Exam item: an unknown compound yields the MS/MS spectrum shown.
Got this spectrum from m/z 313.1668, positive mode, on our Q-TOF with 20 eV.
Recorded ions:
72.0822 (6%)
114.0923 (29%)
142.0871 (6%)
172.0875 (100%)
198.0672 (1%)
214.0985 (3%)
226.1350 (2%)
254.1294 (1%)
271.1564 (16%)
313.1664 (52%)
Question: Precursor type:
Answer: [M+H-H2O]+
Question: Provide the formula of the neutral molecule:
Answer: C17H22N4O3
Question: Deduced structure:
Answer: c1ccc(=O)n(CC(=O)NC2CCCOC2c2cnn(CC)c2)c1
